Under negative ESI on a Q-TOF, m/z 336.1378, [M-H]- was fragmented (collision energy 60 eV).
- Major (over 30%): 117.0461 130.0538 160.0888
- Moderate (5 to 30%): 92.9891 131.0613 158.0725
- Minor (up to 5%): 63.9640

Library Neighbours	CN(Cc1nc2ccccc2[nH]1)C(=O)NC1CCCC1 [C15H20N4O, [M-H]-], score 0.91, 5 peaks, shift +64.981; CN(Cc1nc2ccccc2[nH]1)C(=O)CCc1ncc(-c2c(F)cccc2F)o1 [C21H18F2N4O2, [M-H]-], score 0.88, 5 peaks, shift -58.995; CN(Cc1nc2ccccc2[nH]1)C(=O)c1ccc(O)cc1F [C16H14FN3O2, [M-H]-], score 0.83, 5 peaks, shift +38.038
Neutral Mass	337.1460
Candidate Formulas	C16H23N3O3S (-2.8 ppm), C13H24FN3O4S (-6.2 ppm), C12H24F4NO3P (+6.2 ppm), C13H22ClF2N5O (-9.0 ppm); 48 CHNOPSFCl formulas within 10 ppm
Formula	C16H23N3O3S
Fragments	160.0888 C9H10N3-; 158.0725 C9H8N3-; 130.0538 C8H6N2-; 117.0461 C7H5N2-; 92.9891 CH3NO2S-
Groups	methoxy; sulfonamide; benzene ring; imidazole
Smiles	C(C1(OC)CCCC1)S(=O)(=O)N(C)Cc1nc2ccccc2[nH]1
